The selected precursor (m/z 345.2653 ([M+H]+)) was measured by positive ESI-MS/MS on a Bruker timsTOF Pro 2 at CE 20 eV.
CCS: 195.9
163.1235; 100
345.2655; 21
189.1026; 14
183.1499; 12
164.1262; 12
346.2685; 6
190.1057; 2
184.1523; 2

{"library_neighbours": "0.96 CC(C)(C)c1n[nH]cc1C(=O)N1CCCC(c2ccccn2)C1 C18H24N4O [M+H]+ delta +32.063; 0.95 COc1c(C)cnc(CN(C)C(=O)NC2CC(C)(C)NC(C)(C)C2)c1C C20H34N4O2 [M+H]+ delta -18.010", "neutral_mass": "344.2576", "formula": "C20H32N4O", "groups": "tertiary amine, urea, pyridine, pyrrolidine", "smiles": "C(C1CCC(NC(=O)N2CCCC2c2cccc(C)n2)CC1)N(C)C", "name": "N-{4-[(dimethylamino)methyl]cyclohexyl}-2-(6-methylpyridin-2-yl)pyrrolidine-1-carboxamide"}
